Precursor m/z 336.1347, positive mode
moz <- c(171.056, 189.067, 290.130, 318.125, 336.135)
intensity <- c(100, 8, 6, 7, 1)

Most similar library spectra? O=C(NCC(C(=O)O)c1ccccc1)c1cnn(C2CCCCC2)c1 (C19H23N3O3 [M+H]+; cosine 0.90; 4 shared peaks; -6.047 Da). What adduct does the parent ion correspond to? [M+H]+. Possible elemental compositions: C19H17N3O3 (+1.3 ppm), C11H21N5O5S (+3.2 ppm), C10H22N7O2PS (-5.7 ppm); 60 CHNOPSFCl formulas within 10 ppm. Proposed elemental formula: C19H17N3O3. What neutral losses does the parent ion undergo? H2O (water) to 318.125, CH2O2 (formic acid (or H2O + CO)) to 290.130. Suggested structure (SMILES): c1cccc(C(CNC(=O)c2ccc(-n3cccn3)cc2)C(=O)O)c1. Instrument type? Bruker timsTOF Pro 2. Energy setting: 20 eV. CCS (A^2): 180.9.
